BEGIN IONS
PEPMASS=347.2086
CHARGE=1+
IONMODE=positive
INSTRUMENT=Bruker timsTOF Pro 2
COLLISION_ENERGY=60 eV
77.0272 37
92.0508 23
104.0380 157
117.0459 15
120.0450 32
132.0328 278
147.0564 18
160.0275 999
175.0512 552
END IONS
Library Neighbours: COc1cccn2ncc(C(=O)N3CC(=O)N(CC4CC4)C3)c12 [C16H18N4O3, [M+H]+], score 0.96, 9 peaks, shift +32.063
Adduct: [M+H]+
Formula: C18H26N4O3
Precursor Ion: C18H27N4O3+
Fragments: 175.0512 C9H7N2O2+; 160.0275 C8H4N2O2+; 132.0328 C7H4N2O+; 104.0380 C6H4N2+; 77.0272 C5H3N+
Rdbe: 8
Smiles: COc1cccn2ncc(C(=O)N3CCN(CC(C)(C)O)CC3C)c12
